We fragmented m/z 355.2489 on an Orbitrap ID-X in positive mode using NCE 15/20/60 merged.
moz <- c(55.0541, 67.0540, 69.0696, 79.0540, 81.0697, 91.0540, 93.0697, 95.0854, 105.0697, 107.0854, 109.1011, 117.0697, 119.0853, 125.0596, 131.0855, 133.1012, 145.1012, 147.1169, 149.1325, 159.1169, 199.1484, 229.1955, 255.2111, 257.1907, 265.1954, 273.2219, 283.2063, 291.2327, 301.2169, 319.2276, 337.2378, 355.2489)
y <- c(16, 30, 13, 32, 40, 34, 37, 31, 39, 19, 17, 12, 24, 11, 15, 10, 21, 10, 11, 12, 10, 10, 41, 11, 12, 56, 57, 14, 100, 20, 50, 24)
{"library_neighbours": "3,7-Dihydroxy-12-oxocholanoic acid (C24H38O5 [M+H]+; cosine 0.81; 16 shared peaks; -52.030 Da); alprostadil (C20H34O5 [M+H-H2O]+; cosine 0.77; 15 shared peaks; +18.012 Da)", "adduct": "[M+H]+", "formula": "C20H34O5", "neutral_losses": "H2O (water) to 337.2378", "smiles": "CC1CCC2(CO)C(C(=O)O)=CCCC2C1(C)CCC(CO)CCO"}
